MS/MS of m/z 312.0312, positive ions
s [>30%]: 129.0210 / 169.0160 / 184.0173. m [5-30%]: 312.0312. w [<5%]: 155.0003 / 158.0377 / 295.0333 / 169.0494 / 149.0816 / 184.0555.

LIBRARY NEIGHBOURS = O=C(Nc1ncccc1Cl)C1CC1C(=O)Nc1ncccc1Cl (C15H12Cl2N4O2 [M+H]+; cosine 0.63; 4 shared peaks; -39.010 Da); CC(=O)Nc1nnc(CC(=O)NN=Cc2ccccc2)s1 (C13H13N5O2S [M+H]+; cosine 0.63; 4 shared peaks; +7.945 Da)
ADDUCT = [M+H]+
NEUTRAL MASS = 311.0244
FORMULA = C11H10ClN5O2S
FRAGMENTS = 184.0173 C6H6N3O2S+, 169.0160 C7H6ClN2O+, 155.0003 C6H4ClN2O+, 129.0210 C5H6ClN2+
RDBE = 9
SMILES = Cc1n[nH]c(SCC(=O)Nc2ccc(Cl)cn2)nc1=O
INSTRUMENT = Orbitrap ID-X
COLLISION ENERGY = 15% (normalized)
